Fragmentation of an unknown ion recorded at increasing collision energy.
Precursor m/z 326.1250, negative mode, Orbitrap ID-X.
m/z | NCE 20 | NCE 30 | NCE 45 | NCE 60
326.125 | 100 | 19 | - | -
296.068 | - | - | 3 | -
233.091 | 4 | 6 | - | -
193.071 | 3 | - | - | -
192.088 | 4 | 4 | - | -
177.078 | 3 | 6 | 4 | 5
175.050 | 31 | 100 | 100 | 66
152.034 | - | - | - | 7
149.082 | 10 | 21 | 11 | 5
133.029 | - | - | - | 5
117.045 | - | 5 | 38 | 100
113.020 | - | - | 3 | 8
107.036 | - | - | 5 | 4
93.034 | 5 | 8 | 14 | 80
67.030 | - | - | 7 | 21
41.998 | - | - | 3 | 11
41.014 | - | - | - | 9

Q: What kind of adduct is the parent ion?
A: [M-H]-
Q: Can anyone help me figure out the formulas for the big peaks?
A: 149.082 C7H9N4-, 93.034 C6H5O-, 67.030 C3H3N2-, 41.998 CNO-
Q: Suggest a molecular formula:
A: C16H17N5O3
Q: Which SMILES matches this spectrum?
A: CC(C)n1nccc1-c1nnc(NC(=O)COc2ccccc2)o1
